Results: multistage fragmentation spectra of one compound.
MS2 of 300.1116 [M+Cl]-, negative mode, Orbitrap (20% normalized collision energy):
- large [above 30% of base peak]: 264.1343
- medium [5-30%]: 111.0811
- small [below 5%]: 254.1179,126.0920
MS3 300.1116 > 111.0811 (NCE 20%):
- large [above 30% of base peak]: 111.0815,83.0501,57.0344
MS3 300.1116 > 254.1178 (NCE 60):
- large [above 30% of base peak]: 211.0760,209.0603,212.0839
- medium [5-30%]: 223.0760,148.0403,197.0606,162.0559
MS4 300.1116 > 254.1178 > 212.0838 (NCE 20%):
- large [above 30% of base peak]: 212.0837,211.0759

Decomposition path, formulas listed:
C13H19ClN3O3- -(C6H8ClN3O2)-> C7H11O-
C13H19ClN3O3- -(NO2)-> C13H19ClN2O- -(C2H4N)-> C11H15ClNO-
1. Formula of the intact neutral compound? C13H19N3O3
2. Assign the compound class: Organoheterocyclic compounds > Pyridines and derivatives
3. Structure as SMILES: O=C(CCCCCCC(=O)Nc1cccnc1)NO
4. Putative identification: pyroxamide
